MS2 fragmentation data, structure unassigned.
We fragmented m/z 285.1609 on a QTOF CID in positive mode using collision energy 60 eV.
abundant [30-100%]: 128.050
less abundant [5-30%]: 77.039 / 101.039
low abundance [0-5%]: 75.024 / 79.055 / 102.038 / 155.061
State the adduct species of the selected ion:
[M+H]+
What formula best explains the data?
C17H20N2O2
Can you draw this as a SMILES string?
C(=O)(NC(C)C1(OC)CCC1)c1nccc2ccccc12
